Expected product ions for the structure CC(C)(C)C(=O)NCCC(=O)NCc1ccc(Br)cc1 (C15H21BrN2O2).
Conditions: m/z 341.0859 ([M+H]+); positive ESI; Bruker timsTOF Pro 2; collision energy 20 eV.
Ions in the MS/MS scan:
STRONG [30-100%]:
156.1026
MEDIUM [5-30%]:
114.0919 168.9653 240.0020 341.0869
